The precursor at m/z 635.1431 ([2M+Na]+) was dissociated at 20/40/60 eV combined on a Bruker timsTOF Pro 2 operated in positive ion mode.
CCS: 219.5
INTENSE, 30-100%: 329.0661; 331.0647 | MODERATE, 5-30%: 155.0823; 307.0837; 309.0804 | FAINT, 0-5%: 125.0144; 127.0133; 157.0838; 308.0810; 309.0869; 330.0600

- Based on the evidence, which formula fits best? C15H15ClN2O3
- What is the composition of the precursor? C30H30Cl2N4NaO6+
- Key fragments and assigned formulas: 329.0661 C15H15ClN2NaO3+; 155.0823 C7H11N2O2+
- Identify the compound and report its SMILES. O=C1CC(N(C(=O)Cc2ccccc2Cl)C2CC2)C(=O)N1
